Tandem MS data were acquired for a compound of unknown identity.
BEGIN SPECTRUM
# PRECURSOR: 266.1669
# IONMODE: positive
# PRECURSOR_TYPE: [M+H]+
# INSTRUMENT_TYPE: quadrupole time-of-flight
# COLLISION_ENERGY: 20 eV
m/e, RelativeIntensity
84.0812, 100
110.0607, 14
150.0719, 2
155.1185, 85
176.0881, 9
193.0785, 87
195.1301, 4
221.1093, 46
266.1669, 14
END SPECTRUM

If [M+H]+ is correct, the neutral compound is 266.1669 - 1.0073 = 265.1596 Da.
10 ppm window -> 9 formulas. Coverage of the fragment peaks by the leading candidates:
C14H20FN3O +2.2 ppm, 100%
C7H17F2N9 +8.0 ppm, 71%
C9H23N5O2S +9.0 ppm, 71%
m/z 193.0785 unexplained by C7H17F2N9; explained by C14H20FN3O as C10H10FN2O+.
Formula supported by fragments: C14H20FN3O, +2.2 ppm, RDBE 6.
How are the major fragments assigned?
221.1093 C12H14FN2O+, loss of dimethylamine or ethylamine (C2H7N)
195.1301 C11H16FN2+, loss of C3H5NO
193.0785 C10H10FN2O+, loss of C4H11N
176.0881 C11H11FN+, loss of C3H10N2O
155.1185 C8H15N2O+, loss of C6H6FN
110.0607 C6H8NO+, loss of C8H13FN2
84.0812 C5H10N+, loss of C9H11FN2O; tetrahydropyridinium (piperidine type)
Each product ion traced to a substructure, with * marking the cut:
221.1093 *C(=O)N1CCC(Nc2ccccc2F)CC1
195.1301 *N1CCC(Nc2ccccc2F)CC1
176.0881 *CCC(CC*)Nc1ccccc1F
155.1185 *C1CCN(C(=O)NCC)CC1
Result: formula C14H20FN3O, SMILES CCNC(=O)N1CCC(Nc2ccccc2F)CC1
